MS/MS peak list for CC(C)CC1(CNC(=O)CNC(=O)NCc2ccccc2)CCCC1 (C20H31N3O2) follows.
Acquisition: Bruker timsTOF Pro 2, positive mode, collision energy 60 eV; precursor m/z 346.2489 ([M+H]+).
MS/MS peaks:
ABUNDANT:
91.0546 [C7H7+] 83.0859 [C6H11+]
LESS ABUNDANT:
97.1014 [C7H13+] 75.0558 [C2H7N2O+] 69.0700 [C5H9+]
LOW ABUNDANCE:
81.0711 [C6H9+]
CCS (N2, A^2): 193.6
